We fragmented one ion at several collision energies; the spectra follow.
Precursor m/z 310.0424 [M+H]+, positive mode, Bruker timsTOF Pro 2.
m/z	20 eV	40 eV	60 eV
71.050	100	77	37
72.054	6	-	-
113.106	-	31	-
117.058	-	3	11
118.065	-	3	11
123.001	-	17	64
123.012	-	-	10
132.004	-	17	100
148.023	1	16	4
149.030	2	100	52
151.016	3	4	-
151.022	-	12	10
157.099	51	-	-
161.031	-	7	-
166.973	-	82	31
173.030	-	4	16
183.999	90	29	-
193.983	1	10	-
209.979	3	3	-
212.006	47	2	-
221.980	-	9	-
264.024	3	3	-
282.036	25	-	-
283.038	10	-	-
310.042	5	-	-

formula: C13H12ClN3O2S
smiles: O=C(Nc1cccc(-c2nnsc2Cl)c1)C1CCCO1
